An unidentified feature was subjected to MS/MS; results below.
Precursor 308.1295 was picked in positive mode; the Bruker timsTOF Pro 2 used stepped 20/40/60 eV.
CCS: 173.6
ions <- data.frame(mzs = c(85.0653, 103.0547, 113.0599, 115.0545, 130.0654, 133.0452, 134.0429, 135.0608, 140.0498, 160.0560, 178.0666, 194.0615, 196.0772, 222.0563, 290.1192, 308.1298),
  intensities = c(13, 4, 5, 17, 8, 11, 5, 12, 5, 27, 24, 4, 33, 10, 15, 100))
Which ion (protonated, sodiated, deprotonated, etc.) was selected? [M+H]+. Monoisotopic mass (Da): 307.1220. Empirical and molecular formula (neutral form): C16H18FNO4. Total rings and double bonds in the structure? 8. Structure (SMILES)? O=C(O)c1cc2c(cc1F)CCN(C(=O)C1CCOCC1)C2.
